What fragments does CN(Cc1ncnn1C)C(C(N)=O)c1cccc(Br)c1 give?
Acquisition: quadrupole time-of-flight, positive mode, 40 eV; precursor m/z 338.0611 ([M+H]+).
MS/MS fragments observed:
96.0562 | 269
133.0529 | 999
168.9653 | 21
183.9763 | 248
197.9921 | 766
211.9711 | 52
255.0130 | 44
293.0409 | 46
CCS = 166.7
